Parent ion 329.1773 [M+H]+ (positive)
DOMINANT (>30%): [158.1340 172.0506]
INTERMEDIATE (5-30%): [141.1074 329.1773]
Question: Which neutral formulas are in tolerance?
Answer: C18H21FN4O (+0.3 ppm), C14H26F2O6 (+0.8 ppm), C21H20N4 (+3.7 ppm), C13H21F5N4 (+4.2 ppm), C10H28N6O2S2 (-4.5 ppm); 20 CHNOPSFCl formulas within 5 ppm
Question: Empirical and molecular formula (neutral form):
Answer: C18H21FN4O
Question: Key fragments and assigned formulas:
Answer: 172.0506 C9H6N3O+, 158.1340 C9H17FN+, 141.1074 C9H14F+
Question: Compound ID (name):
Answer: N-(cinnolin-3-yl)-3-(2-fluoroethyl)-8-azabicyclo[3.2.1]octane-8-carboxamide
Question: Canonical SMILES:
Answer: O=C(Nc1cc2ccccc2nn1)N1C2CCC1CC(CCF)C2
Question: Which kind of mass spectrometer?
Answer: Orbitrap ID-X
Question: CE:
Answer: NCE 30%
